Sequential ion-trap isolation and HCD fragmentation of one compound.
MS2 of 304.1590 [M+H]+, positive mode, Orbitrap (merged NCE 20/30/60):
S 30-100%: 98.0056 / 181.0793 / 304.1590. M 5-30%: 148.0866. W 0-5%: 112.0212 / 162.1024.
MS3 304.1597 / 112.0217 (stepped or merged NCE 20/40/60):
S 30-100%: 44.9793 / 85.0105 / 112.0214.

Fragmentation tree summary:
C15H22N5S+, minus C10H16N4 gives C5H6NS+
{"formula": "C15H21N5S", "name": "N,5-dimethyl-N-{1-[(1,3-thiazol-5-yl)methyl]piperidin-3-yl}pyrimidin-2-amine", "smiles": "Cc1cnc(N(C)C2CCCN(Cc3cncs3)C2)nc1"}
